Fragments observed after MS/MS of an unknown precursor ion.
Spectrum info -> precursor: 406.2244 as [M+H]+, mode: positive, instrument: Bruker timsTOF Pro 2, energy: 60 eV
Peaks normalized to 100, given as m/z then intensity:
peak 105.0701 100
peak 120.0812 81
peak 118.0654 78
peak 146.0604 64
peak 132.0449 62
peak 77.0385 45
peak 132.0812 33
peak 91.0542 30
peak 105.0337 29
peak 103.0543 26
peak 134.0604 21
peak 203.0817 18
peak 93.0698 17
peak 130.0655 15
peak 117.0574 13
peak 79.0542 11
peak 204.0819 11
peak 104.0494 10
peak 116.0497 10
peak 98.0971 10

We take [M+H]+, so the intact neutral weighs 406.2244 - 1.0073 = 405.2171 Da.
The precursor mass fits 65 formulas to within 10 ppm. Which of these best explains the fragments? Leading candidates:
C20H28FN5O3 -1.2 ppm, 98%
C23H27N5O2 +1.6 ppm, 100%
C21H32N3O3P -2.5 ppm, 98%
Looks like C23H27N5O2 is the answer: fragments fit, +1.6 ppm, RDBE 13.
Here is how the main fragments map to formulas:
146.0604 C9H8NO+, loss of C14H20N4O
132.0812 C9H10N+, loss of C14H18N4O2
132.0449 C8H6NO+, loss of C15H22N4O
120.0812 C8H10N+, loss of C15H18N4O2
118.0654 C8H8N+, loss of C15H20N4O2
105.0701 C8H9+, loss of C15H19N5O2
103.0543 C8H7+, loss of C15H21N5O2
91.0542 C7H7+, loss of C16H21N5O2; benzyl/tropylium
77.0385 C6H5+, loss of C17H23N5O2; phenyl
Parts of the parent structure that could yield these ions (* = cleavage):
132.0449 *C(=O)NCc1ccccc1*
120.0812 *Cc1ccccc1CN*
118.0654 *Cc1ccccc1CN*
105.0701 *Cc1ccccc1C*
We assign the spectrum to N-({2-[(2-methylpiperidin-1-yl)methyl]phenyl}methyl)-2-(4-oxo-3,4-dihydro-1,2,3-benzotriazin-3-yl)acetamide, formula C23H27N5O2, SMILES C(NC(=O)Cn1nnc2ccccc2c1=O)c1ccccc1CN1CCCCC1C.
